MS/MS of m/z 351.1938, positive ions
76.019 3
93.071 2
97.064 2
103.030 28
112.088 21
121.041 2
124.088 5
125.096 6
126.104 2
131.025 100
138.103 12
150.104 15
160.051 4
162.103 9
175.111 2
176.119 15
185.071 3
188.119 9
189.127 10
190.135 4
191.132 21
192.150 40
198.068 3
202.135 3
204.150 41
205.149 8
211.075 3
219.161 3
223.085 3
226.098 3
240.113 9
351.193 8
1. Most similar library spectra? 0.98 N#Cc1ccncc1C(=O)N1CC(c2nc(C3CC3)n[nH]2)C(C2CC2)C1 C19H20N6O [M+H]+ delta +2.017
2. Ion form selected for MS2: [M+H]+
3. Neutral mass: 350.1855
4. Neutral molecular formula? C19H22N6O
5. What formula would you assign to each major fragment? 204.150 C12H18N3+, 192.150 C11H18N3+, 131.025 C7H3N2O+
6. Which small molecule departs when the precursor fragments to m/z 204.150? C7H5N3O
7. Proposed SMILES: CC(C)c1n[nH]c(C2CN(C(=O)c3cnccc3C#N)CC2C2CC2)n1
8. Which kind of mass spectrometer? Bruker timsTOF Pro 2
9. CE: 40 eV
